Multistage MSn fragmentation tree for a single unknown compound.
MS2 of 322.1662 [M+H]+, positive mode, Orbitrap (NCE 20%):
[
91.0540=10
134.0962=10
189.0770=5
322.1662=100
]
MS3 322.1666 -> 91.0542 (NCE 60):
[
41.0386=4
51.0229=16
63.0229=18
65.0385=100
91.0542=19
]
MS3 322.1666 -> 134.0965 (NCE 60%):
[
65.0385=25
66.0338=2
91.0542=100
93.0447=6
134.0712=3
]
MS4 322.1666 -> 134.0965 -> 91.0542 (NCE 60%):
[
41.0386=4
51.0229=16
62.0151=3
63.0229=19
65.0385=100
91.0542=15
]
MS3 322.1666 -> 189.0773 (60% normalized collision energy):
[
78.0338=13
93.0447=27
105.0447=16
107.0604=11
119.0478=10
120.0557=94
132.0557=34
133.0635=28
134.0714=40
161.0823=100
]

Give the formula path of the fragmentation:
C18H20N5O+ -(C11H13N5O)-> C7H7+
C18H20N5O+ -(C9H8N4O)-> C9H12N+ -(C2H5N)-> C7H7+
C18H20N5O+ -(C9H11N)-> C9H9N4O+
{"formula": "C18H19N5O", "smiles": "Cn1c(N2CCN(Cc3ccccc3)C(=O)C2)nc2cccnc21"}
